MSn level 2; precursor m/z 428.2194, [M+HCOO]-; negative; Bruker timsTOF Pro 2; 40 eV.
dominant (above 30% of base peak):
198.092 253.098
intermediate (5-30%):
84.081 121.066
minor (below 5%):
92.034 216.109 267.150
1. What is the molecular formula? C22H29N3O3
2. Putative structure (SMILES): CC1CN(C(=O)NCc2ccnc(Oc3cccc(C)c3C)c2)CCC(C)O1
